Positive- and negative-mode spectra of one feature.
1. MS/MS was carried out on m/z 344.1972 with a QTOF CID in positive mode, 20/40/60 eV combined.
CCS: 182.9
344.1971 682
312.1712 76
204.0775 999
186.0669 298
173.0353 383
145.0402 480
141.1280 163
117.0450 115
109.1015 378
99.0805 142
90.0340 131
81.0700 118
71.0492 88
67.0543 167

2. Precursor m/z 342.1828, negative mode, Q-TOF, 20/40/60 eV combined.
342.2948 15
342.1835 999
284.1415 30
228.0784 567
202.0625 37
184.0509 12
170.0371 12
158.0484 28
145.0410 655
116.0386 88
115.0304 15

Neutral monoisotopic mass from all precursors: 343.1899 from 344.1972 as [M+H]+; 343.1901 from 342.1828 as [M-H]-.
formula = C19H25N3O3
fragments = from the [M-H]- precursor, 228.0784 C12H10N3O2-; 202.0625 C10H8N3O2-; 145.0410 C8H5N2O-; 116.0386 C7H4N2-
smiles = CN(C(=O)c1n[nH]c2ccccc2c1=O)C1CC(OC)C1(CC)CC
